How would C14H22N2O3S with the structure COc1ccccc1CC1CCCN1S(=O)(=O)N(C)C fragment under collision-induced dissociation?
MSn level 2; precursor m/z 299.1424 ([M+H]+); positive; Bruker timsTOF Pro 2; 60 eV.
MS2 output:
(65.0391 4)(C5H5+)  (77.0391 3)(C6H5+)  (91.0546 100)(C7H7+)  (108.0117 5)(C2H6NO2S+)  (115.0547 5)(C9H7+)  (121.0652 5)(C8H9O+)  (128.0623 6)(C10H8+)  (129.0697 2)(C10H9+)  (130.0680 3)  (131.0499 2)(C9H7O+)  (145.0654 2)(C10H9O+)
